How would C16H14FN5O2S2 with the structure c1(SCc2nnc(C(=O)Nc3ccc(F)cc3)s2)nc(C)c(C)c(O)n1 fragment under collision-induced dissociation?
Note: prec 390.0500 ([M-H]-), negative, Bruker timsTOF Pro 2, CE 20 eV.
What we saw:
167.029	37	C7H7N2OS-
192.024	20
193.032	10
194.039	95
253.023	4	C9H9N4OS2-
390.050	100	C16H13FN5O2S2-
